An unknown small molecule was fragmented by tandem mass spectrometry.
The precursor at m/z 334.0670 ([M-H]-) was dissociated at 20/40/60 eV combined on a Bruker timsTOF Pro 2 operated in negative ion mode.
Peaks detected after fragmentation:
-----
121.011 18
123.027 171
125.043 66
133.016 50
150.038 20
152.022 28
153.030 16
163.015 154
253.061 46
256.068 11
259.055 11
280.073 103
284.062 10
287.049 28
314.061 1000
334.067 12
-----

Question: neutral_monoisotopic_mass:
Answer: 335.0740
Question: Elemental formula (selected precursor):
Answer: C15H13FN3O3S-
Question: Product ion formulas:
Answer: 314.061 C15H12N3O3S-; 163.015 C7H3N2O3-; 123.027 C7H7S-
Question: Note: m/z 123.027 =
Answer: C7H7S-
Question: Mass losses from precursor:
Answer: FH (hydrogen fluoride) to 314.061
Question: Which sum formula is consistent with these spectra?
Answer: C15H14FN3O3S
Question: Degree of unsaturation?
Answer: 10
Question: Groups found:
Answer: amide, nitro, benzene ring, thiazole, aryl fluoride
Question: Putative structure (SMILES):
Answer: C1CCCC1c1ncsc1C(=O)Nc1cc([N+](=O)[O-])ccc1F
